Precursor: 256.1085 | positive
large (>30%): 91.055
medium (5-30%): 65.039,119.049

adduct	[M+H-NH3]+
neutral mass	272.1273
formula	C14H16N4O2
precursor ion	C14H14N3O2+
groups	amide; benzene ring; pyrazole
smiles	Cc1ccc(C(=O)Nc2ccn(CCC(N)=O)n2)cc1
instrument	Bruker timsTOF Pro 2
collision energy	60 eV
ccs	158.4
